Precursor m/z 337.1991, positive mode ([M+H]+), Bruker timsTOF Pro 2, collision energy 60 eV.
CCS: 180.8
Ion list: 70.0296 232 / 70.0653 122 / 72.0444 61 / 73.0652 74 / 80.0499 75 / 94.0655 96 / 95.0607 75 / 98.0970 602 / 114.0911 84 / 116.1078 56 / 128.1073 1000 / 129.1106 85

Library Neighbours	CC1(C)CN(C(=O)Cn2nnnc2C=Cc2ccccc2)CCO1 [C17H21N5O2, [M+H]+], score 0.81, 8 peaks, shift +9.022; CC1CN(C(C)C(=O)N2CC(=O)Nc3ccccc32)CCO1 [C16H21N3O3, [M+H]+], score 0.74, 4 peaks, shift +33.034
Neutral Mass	336.1910
Candidate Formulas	C15H24N6O3 (+2.5 ppm), C17H30F2O2S (-4.9 ppm), C13H21FN10 (-4.9 ppm), C20H26F2O2 (+5.2 ppm); 29 CHNOPSFCl formulas within 10 ppm
Formula	C15H24N6O3
Smiles	CC1(C)CN(C(=O)Cn2cc(CN3CCNC(=O)C3)nn2)CCO1
Name	4-({1-[2-(2,2-dimethylmorpholin-4-yl)-2-oxoethyl]-1H-1,2,3-triazol-4-yl}methyl)piperazin-2-one
